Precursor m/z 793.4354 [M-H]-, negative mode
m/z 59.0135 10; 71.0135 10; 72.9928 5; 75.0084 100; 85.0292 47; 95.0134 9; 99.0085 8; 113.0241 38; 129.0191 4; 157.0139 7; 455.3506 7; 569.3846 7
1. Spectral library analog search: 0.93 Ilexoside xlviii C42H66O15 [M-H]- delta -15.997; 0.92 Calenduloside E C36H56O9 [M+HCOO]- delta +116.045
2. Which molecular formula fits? C42H66O14
3. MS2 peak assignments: 113.0241 C5H5O3-, 85.0292 C4H5O2-, 75.0084 C2H3O3-
4. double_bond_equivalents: 10
5. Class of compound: Terpene glycosides
6. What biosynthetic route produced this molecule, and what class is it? Terpenoids / Triterpenoids
7. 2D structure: CC1(C)CCC2(C(=O)OC3OC(CO)C(O)C(O)C3O)CCC3(C)C(=CCC4C5(C)CCC(OC6OC(C(=O)O)C(O)C(O)C6O)C(C)(C)C5CCC43C)C2C1
8. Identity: Wedelin
9. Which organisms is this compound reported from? Panax japonicus, Chenopodium quinoa, Panax stipuleanatus and others
10. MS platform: Orbitrap ID-X
11. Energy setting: NCE 45
